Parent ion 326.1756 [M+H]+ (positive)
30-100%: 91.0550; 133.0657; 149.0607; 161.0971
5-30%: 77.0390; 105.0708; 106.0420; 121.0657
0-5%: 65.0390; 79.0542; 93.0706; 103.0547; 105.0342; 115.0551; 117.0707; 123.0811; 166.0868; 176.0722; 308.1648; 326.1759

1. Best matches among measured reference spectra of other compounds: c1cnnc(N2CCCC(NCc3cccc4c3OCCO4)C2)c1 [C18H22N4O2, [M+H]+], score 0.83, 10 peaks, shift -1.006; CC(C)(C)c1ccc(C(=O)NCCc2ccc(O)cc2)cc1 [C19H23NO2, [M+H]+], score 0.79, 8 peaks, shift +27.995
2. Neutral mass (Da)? 325.1678
3. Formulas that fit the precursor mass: C11H25FN5O3P (+1.3 ppm), C20H23NO3 (+1.6 ppm), C11H28N5O2PS (-5.6 ppm), C15H23F4NO2 (+5.6 ppm), C18H20FN5 (-6.0 ppm); 30 CHNOPSFCl formulas within 10 ppm
4. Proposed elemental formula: C20H23NO3
5. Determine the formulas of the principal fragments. 161.0971 C11H13O+, 149.0607 C9H9O2+, 91.0550 C7H7+
6. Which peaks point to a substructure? 105.0342 = benzoyl; 91.0550 = benzyl/tropylium; 77.0390 = phenyl
7. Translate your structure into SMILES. CCOc1cccc(C2CC2NC(=O)c2ccc(C)c(OC)c2)c1
8. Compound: N-[2-(3-ethoxyphenyl)cyclopropyl]-3-methoxy-4-methylbenzamide
9. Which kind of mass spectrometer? Bruker timsTOF Pro 2
10. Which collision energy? 20/40/60 eV combined
11. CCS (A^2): 179.5
